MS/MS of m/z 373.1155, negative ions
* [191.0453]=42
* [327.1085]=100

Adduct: [M+HCOO]-
Formula: C16H16N4O4
Fragments: 327.1085 C16H15N4O4-, 191.0453 C9H7N2O3-
Smiles: O=C(Nc1ccc2c(c1)OCO2)N1CC(c2nc(C3CC3)no2)C1
Instrument: Orbitrap ID-X
Collision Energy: merged NCE 15/20/60
